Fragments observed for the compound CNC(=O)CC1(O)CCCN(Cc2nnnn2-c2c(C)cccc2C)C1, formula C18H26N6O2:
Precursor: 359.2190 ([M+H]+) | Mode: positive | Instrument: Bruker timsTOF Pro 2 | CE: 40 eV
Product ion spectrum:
-----
82.066:0.117 <C5H8N+>
96.081:0.468 <C6H10N+>
108.081:0.140 <C7H10N+>
112.076:0.654 <C6H10NO+>
124.076:0.342 <C7H10NO+>
126.091:0.106 <C7H12NO+>
136.076:0.642 <C8H10NO+>
138.091:0.159 <C8H12NO+>
142.086:0.214 <C7H12NO2+>
155.118:0.238 <C8H15N2O+>
167.118:0.718 <C9H15N2O+>
185.129:1.000 <C9H17N2O2+>
-----
Ion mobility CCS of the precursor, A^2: 185.5
